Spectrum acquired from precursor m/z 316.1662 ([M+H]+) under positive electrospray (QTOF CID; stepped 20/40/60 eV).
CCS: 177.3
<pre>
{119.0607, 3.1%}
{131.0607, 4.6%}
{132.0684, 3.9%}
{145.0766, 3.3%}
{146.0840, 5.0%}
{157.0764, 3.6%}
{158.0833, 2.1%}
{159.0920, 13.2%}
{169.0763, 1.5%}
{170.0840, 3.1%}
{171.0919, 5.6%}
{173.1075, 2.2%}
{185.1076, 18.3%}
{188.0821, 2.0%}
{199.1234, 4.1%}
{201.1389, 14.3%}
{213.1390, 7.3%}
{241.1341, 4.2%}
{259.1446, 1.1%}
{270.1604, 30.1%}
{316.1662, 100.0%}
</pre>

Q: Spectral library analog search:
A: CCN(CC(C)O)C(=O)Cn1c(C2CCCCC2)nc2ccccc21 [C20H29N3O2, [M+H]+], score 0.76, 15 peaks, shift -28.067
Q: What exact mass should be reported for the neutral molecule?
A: 315.1583
Q: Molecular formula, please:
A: C17H21N3O3
Q: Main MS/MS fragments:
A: 270.1604 C16H20N3O+; 213.1390 C14H17N2+; 201.1389 C13H17N2+; 185.1076 C12H13N2+; 159.0920 C10H11N2+
Q: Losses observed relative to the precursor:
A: CH2O2 (formic acid (or H2O + CO)) to 270.1604
Q: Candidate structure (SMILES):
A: C(NC(=O)Cn1c(C2CCCCC2)nc2ccccc21)C(=O)O
Q: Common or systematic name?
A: 2-[2-(2-cyclohexyl-1H-1,3-benzodiazol-1-yl)acetamido]acetic acid
